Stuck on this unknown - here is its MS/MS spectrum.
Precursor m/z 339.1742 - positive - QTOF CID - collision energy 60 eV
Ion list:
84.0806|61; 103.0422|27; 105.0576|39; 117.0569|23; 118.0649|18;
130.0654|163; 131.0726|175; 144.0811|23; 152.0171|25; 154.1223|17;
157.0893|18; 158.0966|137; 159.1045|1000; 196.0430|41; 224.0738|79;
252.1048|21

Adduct [M+H]+ -> M = 339.1742 - 1.0073 = 338.1669 Da
Mass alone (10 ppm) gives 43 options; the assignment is C17H26N2O3S, error +1.5 ppm, RDBE 6.
Assign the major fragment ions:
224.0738 C11H14NO2S+, loss of C6H13NO
159.1045 C11H13N+, loss of C6H14NO3S
158.0966 C11H12N+, loss of C6H15NO3S
131.0726 C9H9N+, loss of C8H18NO3S
130.0654 C9H8N+, loss of C8H19NO3S
Substructure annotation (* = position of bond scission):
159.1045 *c1ccc(N2CCCC(*)C2)cc1
158.0966 *c1ccc(N2CCCC(*)C2)cc1
What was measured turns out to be CCS(=O)(=O)c1ccc(N2CCCC(NC(=O)C(C)C)C2)cc1, i.e. C17H26N2O3S.
Because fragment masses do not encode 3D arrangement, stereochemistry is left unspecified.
